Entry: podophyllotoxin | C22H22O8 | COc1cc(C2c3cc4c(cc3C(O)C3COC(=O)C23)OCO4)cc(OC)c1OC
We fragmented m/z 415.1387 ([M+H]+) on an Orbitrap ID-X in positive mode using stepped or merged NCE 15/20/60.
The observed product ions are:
- +++ [above 30% of base peak]: 117.0702,145.0653 [C10H9O+],247.0598 [C13H11O5+]
- ++ [5-30%]: 115.0546 [C9H7+],119.0854,122.0366 [C7H6O2+],135.0445 [C8H7O2+],143.0497 [C10H7O+],173.0601 [C11H9O2+],185.0599 [C12H9O2+],188.0476 [C11H8O3+],203.0700 [C12H11O3+],219.0649 [C12H11O4+],229.0495 [C13H9O4+],313.1071 [C18H17O5+],397.1284 [C22H21O7+]
